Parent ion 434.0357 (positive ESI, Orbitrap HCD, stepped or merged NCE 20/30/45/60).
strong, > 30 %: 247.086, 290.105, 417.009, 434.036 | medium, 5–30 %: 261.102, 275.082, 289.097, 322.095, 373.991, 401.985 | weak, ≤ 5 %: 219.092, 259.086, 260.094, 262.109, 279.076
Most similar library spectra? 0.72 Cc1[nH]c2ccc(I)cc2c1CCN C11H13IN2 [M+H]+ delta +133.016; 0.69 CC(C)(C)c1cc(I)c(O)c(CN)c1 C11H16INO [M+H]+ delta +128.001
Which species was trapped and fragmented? [M+H]+
Top-ranked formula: C18H16IN3O2
Observed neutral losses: H3N (ammonia) to 417.009
Notes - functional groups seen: amide; methoxy; aniline nitrogen; benzene ring; pyridine
Which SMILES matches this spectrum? COc1cccc(Nc2c(C(N)=O)cnc3c(C)cc(I)cc23)c1
